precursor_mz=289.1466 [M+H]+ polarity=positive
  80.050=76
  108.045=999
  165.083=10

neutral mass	288.1386
formula	C15H17FN4O
fragments	108.045 C6H6NO+
smiles	Cn1cccc1C(=O)N1CCN(c2ccc(F)cn2)CC1
instrument	Bruker timsTOF Pro 2
collision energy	40 eV
ccs	161.1
